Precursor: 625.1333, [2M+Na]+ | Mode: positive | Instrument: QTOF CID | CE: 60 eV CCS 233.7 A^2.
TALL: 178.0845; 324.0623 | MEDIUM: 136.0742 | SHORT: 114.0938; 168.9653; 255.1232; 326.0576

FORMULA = C13H16ClNO5
RDBE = 6
NAME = 3-[1-(5-chlorofuran-2-yl)-N-[(oxolan-2-yl)methyl]formamido]propanoic acid
SMILES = O=C(O)CCN(CC1CCCO1)C(=O)c1ccc(Cl)o1
